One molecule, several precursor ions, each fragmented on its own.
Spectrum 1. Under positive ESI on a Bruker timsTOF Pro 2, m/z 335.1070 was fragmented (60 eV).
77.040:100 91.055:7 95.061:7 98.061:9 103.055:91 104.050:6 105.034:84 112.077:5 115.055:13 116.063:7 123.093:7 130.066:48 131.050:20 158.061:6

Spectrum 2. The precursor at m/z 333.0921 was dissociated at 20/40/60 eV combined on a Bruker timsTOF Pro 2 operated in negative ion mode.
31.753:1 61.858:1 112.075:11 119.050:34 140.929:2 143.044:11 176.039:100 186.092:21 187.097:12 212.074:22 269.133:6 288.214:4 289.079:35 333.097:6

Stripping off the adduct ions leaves 334.0997 from 335.1070 as [M+H]+, 334.0994 from 333.0921 as [M-H]-.
1. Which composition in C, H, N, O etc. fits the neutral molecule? C16H18N2O4S
2. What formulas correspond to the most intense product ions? from the [M-H]- precursor, 176.039 C6H10NO3S-
3. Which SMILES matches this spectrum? CC(C(=O)NC1CC1)S(=O)(=O)Cc1cc(-c2ccccc2)on1
4. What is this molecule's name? N-cyclopropyl-2-[(5-phenyl-1,2-oxazol-3-yl)methanesulfonyl]propanamide
